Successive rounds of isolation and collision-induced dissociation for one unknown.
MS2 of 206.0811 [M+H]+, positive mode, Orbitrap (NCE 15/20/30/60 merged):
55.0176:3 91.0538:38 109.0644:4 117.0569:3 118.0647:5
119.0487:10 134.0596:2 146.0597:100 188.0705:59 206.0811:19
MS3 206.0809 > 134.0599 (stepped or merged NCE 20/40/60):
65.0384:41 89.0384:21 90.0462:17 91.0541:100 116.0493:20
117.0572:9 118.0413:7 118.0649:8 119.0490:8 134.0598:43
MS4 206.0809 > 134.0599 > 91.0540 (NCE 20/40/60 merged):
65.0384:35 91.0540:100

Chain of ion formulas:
C11H12NO3+ -(C3H4O2)-> C8H8NO+ -(CHNO)-> C7H7+
Formula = C11H11NO3
Class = Organoheterocyclic compounds / Isoindoles and derivatives
Smiles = O=C(O)CCN1Cc2ccccc2C1=O
